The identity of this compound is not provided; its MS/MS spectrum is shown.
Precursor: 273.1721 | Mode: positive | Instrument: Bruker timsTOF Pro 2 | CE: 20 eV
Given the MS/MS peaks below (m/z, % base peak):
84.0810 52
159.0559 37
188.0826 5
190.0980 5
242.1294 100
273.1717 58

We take [M+H]+, so the intact neutral weighs 273.1721 - 1.0073 = 272.1648 Da.
11 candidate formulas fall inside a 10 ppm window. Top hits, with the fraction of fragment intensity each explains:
C7H22ClFN8 +3.0 ppm, 72%
C15H20N4O +4.1 ppm, 100%
C10H20F4N4 +8.9 ppm, 26%
Given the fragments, C15H20N4O is the most plausible formula (+4.1 ppm; RDBE 8).
Peak-by-peak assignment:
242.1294 C14H16N3O+, loss of methylamine (CH5N)
190.0980 C10H12N3O+, loss of C5H9N
188.0826 C10H10N3O+, loss of C5H11N
159.0559 C9H7N2O+, loss of C6H14N2
84.0810 C5H10N+, loss of C10H11N3O; tetrahydropyridinium (piperidine type)
Candidate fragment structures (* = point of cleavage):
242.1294 *C1CCCN(C(=O)c2n[nH]c3ccc(C)cc23)C1
159.0559 *C(=O)c1n[nH]c2ccc(C)cc12
Structure: CNC1CCCN(C(=O)c2n[nH]c3ccc(C)cc23)C1 (C15H20N4O).
